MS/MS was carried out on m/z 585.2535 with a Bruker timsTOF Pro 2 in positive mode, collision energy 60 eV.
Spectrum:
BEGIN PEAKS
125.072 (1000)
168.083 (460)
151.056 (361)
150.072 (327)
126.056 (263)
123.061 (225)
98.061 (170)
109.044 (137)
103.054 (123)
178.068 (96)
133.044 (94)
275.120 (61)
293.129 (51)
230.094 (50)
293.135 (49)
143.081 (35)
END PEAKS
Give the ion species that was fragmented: [2M+H]+. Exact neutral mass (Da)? 292.1223. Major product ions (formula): 150.072 C9H9FN+, 123.061 C8H8F+, 98.061 C5H8NO+. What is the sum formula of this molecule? C15H17FN2O3. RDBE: 8. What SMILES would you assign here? C1OCC1(NC(=O)C1CCNC(=O)C1)c1ccccc1F.
